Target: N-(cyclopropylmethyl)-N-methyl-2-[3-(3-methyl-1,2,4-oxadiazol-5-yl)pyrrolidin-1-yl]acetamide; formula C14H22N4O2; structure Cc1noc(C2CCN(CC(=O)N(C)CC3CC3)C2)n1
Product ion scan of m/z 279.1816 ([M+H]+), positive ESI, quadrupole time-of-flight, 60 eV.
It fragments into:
- DOMINANT, above 30% of base peak: 82.0658, 83.0245, 69.0452
- INTERMEDIATE, 5-30%: 110.0605, 166.0981, 80.0499, 83.0494, 109.0767
- MINOR, below 5%: 111.0558, 67.0420, 78.0342, 97.0402, 92.0501
